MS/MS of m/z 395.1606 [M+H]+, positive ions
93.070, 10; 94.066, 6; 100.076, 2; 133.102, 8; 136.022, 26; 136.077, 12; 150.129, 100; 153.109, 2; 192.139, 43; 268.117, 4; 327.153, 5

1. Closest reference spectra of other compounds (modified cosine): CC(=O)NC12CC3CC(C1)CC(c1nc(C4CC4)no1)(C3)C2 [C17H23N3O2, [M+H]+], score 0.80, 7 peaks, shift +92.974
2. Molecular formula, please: C20H24F2N2O2S
3. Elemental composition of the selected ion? C20H25F2N2O2S+
4. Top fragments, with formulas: 327.153 C19H23N2OS+
5. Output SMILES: CC(=O)NC12CC3CC(C1)CC(C(=O)Nc1ccccc1SC(F)F)(C3)C2
6. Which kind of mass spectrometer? Bruker timsTOF Pro 2
7. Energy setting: 40 eV
8. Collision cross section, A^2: 187.9
